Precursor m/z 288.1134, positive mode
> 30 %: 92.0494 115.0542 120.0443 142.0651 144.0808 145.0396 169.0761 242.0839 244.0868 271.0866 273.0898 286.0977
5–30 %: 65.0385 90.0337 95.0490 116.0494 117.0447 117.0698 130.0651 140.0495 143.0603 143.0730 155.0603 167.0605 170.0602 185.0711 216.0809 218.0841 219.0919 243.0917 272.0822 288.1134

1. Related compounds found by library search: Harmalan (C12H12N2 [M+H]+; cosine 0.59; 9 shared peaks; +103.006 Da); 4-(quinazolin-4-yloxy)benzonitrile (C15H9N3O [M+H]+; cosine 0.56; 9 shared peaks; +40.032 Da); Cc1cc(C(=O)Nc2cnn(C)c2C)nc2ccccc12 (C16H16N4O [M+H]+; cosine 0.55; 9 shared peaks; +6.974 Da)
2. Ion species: [M+H]+
3. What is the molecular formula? C18H13N3O
4. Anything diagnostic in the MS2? 130.0651 = indolylmethyl (quinolinium)
5. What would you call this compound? Rutaecarpine
6. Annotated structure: O=c1c2ccccc2nc2n1CCc1c-2[nH]c2ccccc12
7. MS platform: Orbitrap ID-X
8. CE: NCE 75%
